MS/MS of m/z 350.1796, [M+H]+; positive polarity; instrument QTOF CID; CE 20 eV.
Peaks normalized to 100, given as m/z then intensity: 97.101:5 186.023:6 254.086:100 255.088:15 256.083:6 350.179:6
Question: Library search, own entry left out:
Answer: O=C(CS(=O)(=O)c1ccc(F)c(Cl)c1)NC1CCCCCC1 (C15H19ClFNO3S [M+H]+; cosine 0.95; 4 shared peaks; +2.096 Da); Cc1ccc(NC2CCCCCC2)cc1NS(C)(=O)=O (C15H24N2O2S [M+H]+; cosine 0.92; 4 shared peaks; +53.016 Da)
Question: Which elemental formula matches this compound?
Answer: C19H27NO3S
Question: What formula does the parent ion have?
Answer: C19H28NO3S+
Question: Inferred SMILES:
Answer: CC1(NC(=O)c2ccc(S(=O)(=O)C3CCCC3)cc2)CCCCC1
